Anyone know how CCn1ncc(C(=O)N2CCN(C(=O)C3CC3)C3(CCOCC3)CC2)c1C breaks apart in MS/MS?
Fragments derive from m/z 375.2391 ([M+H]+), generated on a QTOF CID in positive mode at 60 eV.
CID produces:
[137.0717,644] C7H9N2O+
[109.0402,1000] C5H5N2O+
Ion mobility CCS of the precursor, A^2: 186.5
